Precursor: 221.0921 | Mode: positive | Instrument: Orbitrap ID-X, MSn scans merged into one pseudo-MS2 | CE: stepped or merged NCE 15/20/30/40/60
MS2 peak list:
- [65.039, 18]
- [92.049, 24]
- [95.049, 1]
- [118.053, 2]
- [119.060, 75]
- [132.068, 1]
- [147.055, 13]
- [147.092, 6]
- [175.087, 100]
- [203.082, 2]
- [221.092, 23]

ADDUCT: [M+H]+
NEUTRAL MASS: 220.0848
PRECURSOR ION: C11H13N2O3+
FORMULA: C11H12N2O3
GROUPS: carboxylic acid; benzene ring; imidazole
SMILES: CCn1c(=O)n(CC(=O)O)c2ccccc21
